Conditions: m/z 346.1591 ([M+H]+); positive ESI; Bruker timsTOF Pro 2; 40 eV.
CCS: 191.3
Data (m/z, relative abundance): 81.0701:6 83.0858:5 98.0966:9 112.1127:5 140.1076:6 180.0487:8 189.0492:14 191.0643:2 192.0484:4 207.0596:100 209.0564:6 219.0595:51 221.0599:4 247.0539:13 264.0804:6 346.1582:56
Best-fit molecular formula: C18H23N3O2S. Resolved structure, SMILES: O=C(COc1ncnc2sc3c(c12)CCCC3)NC1CCCCC1. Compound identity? N-cyclohexyl-2-{8-thia-4,6-diazatricyclo[7.4.0.0,2,7]trideca-1(9),2,4,6-tetraen-3-yloxy}acetamide.
